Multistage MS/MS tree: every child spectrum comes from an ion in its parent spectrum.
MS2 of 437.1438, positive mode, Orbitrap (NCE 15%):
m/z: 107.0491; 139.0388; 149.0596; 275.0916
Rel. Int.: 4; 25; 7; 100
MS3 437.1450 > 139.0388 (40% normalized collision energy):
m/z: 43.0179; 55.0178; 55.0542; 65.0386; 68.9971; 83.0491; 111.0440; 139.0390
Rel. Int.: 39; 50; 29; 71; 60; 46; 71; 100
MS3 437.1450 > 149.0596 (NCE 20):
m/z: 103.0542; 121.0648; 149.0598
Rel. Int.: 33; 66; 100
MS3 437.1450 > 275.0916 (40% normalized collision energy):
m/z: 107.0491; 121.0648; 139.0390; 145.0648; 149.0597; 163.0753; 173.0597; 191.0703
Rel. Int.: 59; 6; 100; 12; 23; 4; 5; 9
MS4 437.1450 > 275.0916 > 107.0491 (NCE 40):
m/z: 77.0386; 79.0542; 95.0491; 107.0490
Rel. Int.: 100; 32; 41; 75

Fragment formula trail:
C21H25O10+ -(C14H18O7)-> C7H7O3+
C21H25O10+ -(C12H16O8)-> C9H9O2+
C21H25O10+ -(C6H10O5)-> C15H15O5+ -(C8H8O4)-> C7H7O+
adduct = [M+H]+
formula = C21H24O10
np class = Shikimates and Phenylpropanoids / Flavonoids
smiles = OCC1OC(Oc2cc(O)c3c(c2)OC(c2ccc(O)cc2)C(O)C3)C(O)C(O)C1O
reported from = Wisteria floribunda
